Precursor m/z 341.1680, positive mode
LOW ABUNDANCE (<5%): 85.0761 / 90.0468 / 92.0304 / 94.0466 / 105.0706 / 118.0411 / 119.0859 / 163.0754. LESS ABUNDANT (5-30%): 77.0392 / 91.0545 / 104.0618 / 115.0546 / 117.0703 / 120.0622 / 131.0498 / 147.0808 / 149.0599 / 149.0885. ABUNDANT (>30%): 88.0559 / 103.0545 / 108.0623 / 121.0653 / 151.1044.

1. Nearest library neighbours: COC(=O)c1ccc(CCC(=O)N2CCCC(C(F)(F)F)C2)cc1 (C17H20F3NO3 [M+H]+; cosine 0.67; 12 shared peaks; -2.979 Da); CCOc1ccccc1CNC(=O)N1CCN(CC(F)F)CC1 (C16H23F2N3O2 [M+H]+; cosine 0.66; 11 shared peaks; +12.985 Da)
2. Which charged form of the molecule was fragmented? [M+H]+
3. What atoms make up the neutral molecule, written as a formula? C17H22F2N2O3
4. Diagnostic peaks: 91.0545 = benzyl/tropylium
5. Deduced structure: C1CN(C(=O)CCc2ccc(C(=O)OC)cc2)CCN1CC(F)F
6. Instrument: Bruker timsTOF Pro 2
7. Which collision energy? 60 eV
8. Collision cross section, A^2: 170.6
